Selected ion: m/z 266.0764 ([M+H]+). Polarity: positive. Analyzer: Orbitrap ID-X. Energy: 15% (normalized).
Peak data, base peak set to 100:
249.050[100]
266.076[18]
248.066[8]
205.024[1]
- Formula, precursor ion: C12H13FN3OS+
- Formula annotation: C12H12FN3OS
- How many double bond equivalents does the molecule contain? 8
- What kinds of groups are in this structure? amide; primary amine; benzene ring; thiazole; aryl fluoride
- 2D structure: NCCNC(=O)c1ncsc1-c1cccc(F)c1
